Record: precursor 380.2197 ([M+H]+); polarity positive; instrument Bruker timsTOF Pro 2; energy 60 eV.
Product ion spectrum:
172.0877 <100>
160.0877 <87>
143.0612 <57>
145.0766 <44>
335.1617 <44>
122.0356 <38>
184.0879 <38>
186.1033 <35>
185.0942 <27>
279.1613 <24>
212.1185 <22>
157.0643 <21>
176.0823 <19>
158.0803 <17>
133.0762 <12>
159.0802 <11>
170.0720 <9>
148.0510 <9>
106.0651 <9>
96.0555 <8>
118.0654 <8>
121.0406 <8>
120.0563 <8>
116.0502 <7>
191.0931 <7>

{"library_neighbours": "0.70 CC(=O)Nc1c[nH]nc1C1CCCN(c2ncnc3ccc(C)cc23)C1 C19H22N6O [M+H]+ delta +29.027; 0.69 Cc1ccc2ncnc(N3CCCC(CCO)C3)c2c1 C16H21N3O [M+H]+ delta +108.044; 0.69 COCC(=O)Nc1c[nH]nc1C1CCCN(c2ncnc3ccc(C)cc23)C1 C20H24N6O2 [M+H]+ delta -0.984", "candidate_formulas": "C20H25N7O (+1.0 ppm), C13H30N7O4P (+7.2 ppm), C19H32F3NOS (-8.6 ppm), C18H35Cl2N3O (-8.7 ppm); 44 CHNOPSFCl formulas within 10 ppm", "formula": "C20H25N7O", "smiles": "CCNC(=O)Nc1c[nH]nc1C1CCCN(c2ncnc3ccc(C)cc23)C1", "name": "3-ethyl-1-{3-[1-(6-methylquinazolin-4-yl)piperidin-3-yl]-1H-pyrazol-4-yl}urea"}
